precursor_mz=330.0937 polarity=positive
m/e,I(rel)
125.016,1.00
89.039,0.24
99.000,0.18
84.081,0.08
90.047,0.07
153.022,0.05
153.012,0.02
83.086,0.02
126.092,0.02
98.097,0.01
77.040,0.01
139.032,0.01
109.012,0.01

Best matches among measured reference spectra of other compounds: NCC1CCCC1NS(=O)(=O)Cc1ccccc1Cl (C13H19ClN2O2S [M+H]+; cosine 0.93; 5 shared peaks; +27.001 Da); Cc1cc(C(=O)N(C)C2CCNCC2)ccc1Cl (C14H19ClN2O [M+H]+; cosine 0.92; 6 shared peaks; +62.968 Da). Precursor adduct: [M+H]+. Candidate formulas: C16H15F4NS (+0.9 ppm), C15H20ClNO3S (+3.6 ppm), C11H20ClNO8 (-4.0 ppm), C13H13F6NO2 (+4.2 ppm); 67 CHNOPSFCl formulas within 10 ppm. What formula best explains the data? C15H20ClNO3S. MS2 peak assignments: 125.016 C7H6Cl+; 90.047 C7H6+; 89.039 C7H5+; 84.081 C5H10N+. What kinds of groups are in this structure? amide, sulfone, benzene ring, pyrrolidine, aryl chloride. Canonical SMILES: Cc1ccc(Cl)c(S(=O)(=O)CC(=O)N2CCCC2(C)C)c1. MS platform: Bruker timsTOF Pro 2. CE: 60 eV.
